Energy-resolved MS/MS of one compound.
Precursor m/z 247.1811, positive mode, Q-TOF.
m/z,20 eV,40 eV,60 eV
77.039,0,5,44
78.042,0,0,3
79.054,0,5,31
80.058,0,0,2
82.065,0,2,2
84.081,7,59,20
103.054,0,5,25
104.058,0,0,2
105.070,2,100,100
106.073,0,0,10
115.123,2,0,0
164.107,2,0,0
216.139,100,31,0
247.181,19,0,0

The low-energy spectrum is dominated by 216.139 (C14H18NO+), the high-energy spectrum by 105.070 (C8H9+).
How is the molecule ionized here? [M+H]+
Fragmentation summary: 216.139 C14H18NO+, 105.070 C8H9+, 103.054 C8H7+, 84.081 C5H10N+, 79.054 C6H7+, 77.039 C6H5+
What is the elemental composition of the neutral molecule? C15H22N2O
Identify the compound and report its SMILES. C(NC)C1CCCN1C(=O)Cc1cccc(C)c1
Name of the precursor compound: 1-{2-[(methylamino)methyl]pyrrolidin-1-yl}-2-(3-methylphenyl)ethan-1-one
